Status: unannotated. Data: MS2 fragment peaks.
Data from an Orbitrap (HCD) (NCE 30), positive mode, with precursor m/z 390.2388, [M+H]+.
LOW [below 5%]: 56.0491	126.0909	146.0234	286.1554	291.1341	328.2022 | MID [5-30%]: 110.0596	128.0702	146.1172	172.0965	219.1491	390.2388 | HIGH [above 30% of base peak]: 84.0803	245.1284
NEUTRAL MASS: 389.2315
PRECURSOR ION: C21H32N3O4+
FRAGMENTS: 245.1284 C14H17N2O2+; 219.1491 C13H19N2O+; 128.0702 C6H10NO2+; 110.0596 C6H8NO+; 84.0803 C5H10N+
DIAGNOSTIC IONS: 84.0803 = tetrahydropyridinium (piperidine type)
FORMULA: C21H31N3O4
RDBE: 8
GROUPS: amide; alcohol; urea; benzene ring; piperidine
SMILES: O=C(Nc1ccc(C(=O)N2CCCCCC2)cc1)N1CCC(OCCO)CC1
